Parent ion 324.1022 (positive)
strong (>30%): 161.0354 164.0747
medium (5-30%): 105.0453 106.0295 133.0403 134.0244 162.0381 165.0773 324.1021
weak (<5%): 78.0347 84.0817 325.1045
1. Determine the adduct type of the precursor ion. [M+H]+
2. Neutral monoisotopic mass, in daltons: 323.0940
3. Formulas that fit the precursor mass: C14H17N3O4S (+2.9 ppm), C17H14ClN5 (+3.6 ppm), C13H20F2NO2PS (+8.9 ppm); 66 CHNOPSFCl formulas within 10 ppm
4. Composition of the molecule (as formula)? C14H17N3O4S
5. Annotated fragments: 164.0747 C6H14NO2S+, 161.0354 C8H5N2O2+, 133.0403 C7H5N2O+, 105.0453 C6H5N2+, 78.0347 C5H4N+
6. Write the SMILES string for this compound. CS(=O)(=O)CC1CCN(C(=O)c2c[nH]nc2-c2ccoc2)C1
7. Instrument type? Bruker timsTOF Pro 2
8. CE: stepped 20/40/60 eV
9. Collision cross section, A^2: 168.4
